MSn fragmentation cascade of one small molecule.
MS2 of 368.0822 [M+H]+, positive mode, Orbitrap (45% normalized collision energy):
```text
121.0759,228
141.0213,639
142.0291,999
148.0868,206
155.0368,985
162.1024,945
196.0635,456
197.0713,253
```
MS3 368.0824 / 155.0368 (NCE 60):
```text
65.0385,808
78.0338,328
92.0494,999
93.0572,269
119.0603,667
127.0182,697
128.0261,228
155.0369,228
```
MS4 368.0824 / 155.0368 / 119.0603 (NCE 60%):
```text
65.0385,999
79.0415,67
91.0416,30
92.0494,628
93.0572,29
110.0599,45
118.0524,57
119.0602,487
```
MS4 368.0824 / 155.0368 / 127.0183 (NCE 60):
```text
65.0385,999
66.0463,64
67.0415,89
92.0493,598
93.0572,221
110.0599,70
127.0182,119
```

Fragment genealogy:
C16H19ClN3O3S+, minus C9H11NO3S gives C7H8ClN2+, minus ClH gives C7H7N2+
C16H19ClN3O3S+, minus C9H11NO3S gives C7H8ClN2+, minus CH2N gives C6H6ClN+
1. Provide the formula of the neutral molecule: C16H18ClN3O3S
2. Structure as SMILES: COc1ccc(S(=O)(=O)N2CCN(c3ccncc3Cl)CC2)cc1
3. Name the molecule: 1-(3-chloropyridin-4-yl)-4-(4-methoxybenzenesulfonyl)piperazine
